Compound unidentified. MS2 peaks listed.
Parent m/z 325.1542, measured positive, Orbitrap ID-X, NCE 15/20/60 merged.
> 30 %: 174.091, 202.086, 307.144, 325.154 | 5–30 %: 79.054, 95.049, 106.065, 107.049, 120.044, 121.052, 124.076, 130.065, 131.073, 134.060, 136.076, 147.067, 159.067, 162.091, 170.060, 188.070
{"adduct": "[M+H]+", "neutral_mass": "324.1474", "precursor_ion": "C19H21N2O3+", "fragments": "307.144 C19H19N2O2+, 202.086 C12H12NO2+, 174.091 C11H12NO+, 134.060 C8H8NO+, 107.049 C7H7O+", "neutral_losses": "H2O (water) to 307.144", "formula": "C19H20N2O3", "rdbe": "11", "groups": "ketone; methoxy; aniline nitrogen; benzene ring", "smiles": "COc1ccccc1NC1C=CC(=O)C1Nc1ccccc1OC", "name": "4,5-bis(2-methoxyanilino)-2-cyclopenten-1-one"}
